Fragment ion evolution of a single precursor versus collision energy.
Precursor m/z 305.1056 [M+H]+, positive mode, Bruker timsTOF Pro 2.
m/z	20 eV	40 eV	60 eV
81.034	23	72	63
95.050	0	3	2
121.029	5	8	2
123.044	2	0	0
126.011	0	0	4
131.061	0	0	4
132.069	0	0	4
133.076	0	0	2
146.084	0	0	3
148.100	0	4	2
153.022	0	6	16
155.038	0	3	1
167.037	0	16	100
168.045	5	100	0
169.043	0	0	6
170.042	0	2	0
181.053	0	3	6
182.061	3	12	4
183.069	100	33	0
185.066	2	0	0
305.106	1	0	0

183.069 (C9H12ClN2+) dominates at low energy and 167.037 (C8H8ClN2+) at high energy.
{"fragments": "183.069 C9H12ClN2+, 182.061 C12H8NO+, 168.045 C11H6NO+, 167.037 C8H8ClN2+, 153.022 C7H6ClN2+, 81.034 C5H5O+", "formula": "C16H17ClN2O2", "smiles": "c1ccc(CCC(=O)N2CCN(C)c3ccc(Cl)cc32)o1"}
